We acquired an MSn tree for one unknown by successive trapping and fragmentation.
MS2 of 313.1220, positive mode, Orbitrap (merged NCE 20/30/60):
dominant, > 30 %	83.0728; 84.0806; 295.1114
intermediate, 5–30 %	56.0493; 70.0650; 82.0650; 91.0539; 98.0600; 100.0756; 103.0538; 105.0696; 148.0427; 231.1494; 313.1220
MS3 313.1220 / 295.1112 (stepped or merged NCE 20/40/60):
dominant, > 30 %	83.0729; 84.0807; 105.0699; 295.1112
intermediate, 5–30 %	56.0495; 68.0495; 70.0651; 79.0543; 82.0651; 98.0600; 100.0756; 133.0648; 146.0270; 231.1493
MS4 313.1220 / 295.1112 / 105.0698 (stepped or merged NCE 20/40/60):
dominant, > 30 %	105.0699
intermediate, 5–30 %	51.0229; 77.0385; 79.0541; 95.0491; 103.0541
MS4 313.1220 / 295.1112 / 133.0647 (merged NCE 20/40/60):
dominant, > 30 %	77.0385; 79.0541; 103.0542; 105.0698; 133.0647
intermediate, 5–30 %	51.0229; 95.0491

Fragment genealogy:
C14H21N2O4S+, minus H2O gives C14H19N2O3S+, minus C6H10N2O3S gives C8H9+
C14H21N2O4S+, minus H2O gives C14H19N2O3S+, minus C5H10N2O2S gives C9H9O+
Note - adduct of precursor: [M+H]+. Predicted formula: C14H20N2O4S. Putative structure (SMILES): O=C(O)c1cccc(CCNS(=O)(=O)N2CCCCC2)c1.
